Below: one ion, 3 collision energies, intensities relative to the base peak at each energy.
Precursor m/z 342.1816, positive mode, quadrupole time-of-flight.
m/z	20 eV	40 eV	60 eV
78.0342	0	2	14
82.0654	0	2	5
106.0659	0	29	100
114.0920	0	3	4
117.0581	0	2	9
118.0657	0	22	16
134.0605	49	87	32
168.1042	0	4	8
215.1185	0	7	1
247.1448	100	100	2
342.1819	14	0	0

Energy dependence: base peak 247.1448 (C14H19N2O2+) at low CE -> 106.0659 (C7H8N+) at high CE.
What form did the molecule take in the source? [M+H]+
What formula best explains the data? C19H23N3O3
Candidate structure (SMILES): C1C(OC)CC(COc2cccnc2)N1C(=O)CCc1ccccn1
